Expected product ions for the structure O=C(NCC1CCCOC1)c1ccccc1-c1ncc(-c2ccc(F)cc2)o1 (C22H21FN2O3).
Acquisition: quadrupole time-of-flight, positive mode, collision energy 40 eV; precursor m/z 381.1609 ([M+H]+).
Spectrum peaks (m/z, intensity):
m/z | intensità % | assegnazione
266.061 | 100 | C16H9FNO2+
265.076 | 2 | 
239.050 | 4 | 
123.024 | 2 | 
105.034 | 14 | C7H5O+
104.026 | 6 | C7H4O+
